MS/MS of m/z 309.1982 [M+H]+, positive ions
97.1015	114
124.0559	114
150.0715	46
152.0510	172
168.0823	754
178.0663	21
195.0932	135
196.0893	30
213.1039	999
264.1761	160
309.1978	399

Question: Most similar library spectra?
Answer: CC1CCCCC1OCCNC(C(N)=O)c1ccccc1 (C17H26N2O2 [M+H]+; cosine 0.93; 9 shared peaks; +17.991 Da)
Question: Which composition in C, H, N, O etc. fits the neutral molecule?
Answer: C17H25FN2O2
Question: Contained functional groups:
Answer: amide, secondary amine, benzene ring, aryl fluoride
Question: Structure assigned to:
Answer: 2-(4-fluorophenyl)-2-({2-[(2-methylcyclohexyl)oxy]ethyl}amino)acetamide
Question: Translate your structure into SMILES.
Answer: CC1CCCCC1OCCNC(C(N)=O)c1ccc(F)cc1
Question: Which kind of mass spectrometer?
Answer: Bruker timsTOF Pro 2
Question: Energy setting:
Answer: 20 eV
Question: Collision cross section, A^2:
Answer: 176.5
